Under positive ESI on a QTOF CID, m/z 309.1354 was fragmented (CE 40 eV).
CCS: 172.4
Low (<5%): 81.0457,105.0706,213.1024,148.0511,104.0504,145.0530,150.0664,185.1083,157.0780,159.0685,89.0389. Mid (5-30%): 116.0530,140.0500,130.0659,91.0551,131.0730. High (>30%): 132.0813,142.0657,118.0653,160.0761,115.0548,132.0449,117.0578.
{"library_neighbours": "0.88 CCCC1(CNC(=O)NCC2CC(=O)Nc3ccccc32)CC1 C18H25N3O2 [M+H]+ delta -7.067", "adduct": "[M+H]+", "candidate_formulas": "C17H16N4O2 (+2.6 ppm), C9H20N6O4S (+4.7 ppm), C9H21ClN8S (-5.6 ppm), C8H19F3N4O5 (-8.5 ppm); 36 CHNOPSFCl formulas within 10 ppm", "formula": "C17H16N4O2", "fragments": "160.0761 C10H10NO+, 142.0657 C10H8N+, 140.0500 C10H6N+, 132.0813 C9H10N+, 132.0449 C8H6NO+, 118.0653 C8H8N+, 117.0578 C8H7N+, 115.0548 C9H7+", "groups": "amide; benzene ring; pyrazole", "smiles": "CC1Cc2ccccc2N1C(=O)c1cc(Cn2cccn2)on1", "name": "2-methyl-1-{5-[(1H-pyrazol-1-yl)methyl]-1,2-oxazole-3-carbonyl}-2,3-dihydro-1H-indole"}
